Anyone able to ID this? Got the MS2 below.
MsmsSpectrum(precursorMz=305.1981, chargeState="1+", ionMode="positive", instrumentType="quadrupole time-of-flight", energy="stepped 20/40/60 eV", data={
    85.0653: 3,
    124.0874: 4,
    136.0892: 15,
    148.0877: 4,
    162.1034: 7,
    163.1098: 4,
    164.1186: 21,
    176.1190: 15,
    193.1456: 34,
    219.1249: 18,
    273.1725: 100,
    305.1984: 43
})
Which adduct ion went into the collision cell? [M+H]+. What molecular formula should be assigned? C16H24N4O2. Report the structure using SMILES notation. COC(C(=O)N1CCCC(c2nnc3n2CCC3)C1)C1CC1.
